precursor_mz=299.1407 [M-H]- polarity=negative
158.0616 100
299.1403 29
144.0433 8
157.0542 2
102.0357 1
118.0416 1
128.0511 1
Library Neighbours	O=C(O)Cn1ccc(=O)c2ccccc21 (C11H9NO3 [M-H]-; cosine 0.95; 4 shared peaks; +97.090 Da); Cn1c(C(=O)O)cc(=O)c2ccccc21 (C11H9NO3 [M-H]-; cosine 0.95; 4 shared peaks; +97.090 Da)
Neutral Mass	300.1474
Candidate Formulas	C17H20N2O3 (+1.9 ppm), C11H21N6O2P (+5.4 ppm), C13H26ClFO4 (-8.0 ppm), C14H24N2O3S (-9.3 ppm); 32 CHNOPSFCl formulas within 10 ppm
Formula	C17H20N2O3
Rdbe	9
Groups	amide, benzene ring, pyridine
Smiles	C1CCC(CCNC(=O)Cn2ccc(=O)c3ccccc32)O1
Instrument	Bruker timsTOF Pro 2
Collision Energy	20 eV
Ccs	172.6
